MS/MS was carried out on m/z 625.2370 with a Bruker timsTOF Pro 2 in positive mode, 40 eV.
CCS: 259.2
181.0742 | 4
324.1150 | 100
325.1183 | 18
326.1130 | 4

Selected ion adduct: [2M+Na]+
Formula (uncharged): C16H19N3OS
Label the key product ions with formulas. 324.1150 C16H19N3NaOS+, 181.0742 C10H10N2Na+
Structure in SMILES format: Cc1cccc(-n2ccnc2SCC(=O)N2CCCC2)c1
Can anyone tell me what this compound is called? 2-{[1-(3-methylphenyl)-1H-imidazol-2-yl]sulfanyl}-1-(pyrrolidin-1-yl)ethan-1-one
